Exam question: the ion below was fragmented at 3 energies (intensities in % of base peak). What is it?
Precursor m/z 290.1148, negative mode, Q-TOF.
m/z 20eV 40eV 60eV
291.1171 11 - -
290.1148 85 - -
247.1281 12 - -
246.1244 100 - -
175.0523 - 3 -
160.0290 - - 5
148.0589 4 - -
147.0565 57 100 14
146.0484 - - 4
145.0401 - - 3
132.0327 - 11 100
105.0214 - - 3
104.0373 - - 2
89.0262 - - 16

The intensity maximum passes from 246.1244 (C13H16N3O2-) at low energy to 132.0327 (C7H4N2O-) at high energy.
Adduct	[M-H]-
Fragments	246.1244 C13H16N3O2-; 147.0565 C8H7N2O-; 132.0327 C7H4N2O-
Formula	C14H17N3O4
Smiles	CC(C)C(NC(=O)c1ccc2[nH]c(=O)n(C)c2c1)C(=O)O
